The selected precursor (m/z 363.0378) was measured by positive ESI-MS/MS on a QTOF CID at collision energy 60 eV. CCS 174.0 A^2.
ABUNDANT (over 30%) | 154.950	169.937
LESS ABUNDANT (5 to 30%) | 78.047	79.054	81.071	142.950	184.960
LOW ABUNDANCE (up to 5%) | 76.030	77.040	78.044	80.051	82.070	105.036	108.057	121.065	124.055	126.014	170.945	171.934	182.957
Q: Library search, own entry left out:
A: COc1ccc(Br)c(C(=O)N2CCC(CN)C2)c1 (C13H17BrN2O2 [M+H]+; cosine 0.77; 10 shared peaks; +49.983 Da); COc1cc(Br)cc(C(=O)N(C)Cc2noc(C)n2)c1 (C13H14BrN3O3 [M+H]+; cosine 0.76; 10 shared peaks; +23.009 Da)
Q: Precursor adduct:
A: [M+H]+
Q: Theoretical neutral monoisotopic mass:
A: 362.0300
Q: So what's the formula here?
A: C13H19BrN2O3S
Q: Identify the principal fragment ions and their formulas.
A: 184.960 C7H6BrO+; 169.937 C6H3BrO+; 154.950 C6H4Br+; 142.950 C5H4Br+; 126.014 C6H6OS+; 81.071 C6H9+; 79.054 C6H7+; 78.047 C6H6+
Q: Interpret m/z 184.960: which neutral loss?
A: C6H14N2O2S
Q: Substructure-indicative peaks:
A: 77.040 = phenyl
Q: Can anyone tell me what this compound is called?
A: N-[2-(aminomethyl)cyclopentyl]-2-bromo-5-methoxybenzene-1-sulfonamide
Q: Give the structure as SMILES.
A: COc1ccc(Br)c(S(=O)(=O)NC2CCCC2CN)c1
